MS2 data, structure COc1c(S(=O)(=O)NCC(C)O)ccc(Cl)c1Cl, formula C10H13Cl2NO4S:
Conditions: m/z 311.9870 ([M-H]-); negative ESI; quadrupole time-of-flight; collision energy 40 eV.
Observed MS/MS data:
[77.966,0.25] <NO2S-> | [111.000,0.09] <C6H4Cl-> | [140.998,0.11] | [159.949,1.00] | [173.963,0.31] | [174.960,0.97] | [175.942,0.22] | [187.964,0.07] | [204.972,0.09] <C7H6ClO3S-> | [223.909,0.49] <C6H2Cl2O3S-> | [251.928,0.52] <C7H4Cl2NO3S-> | [253.942,0.10] | [253.947,0.08]
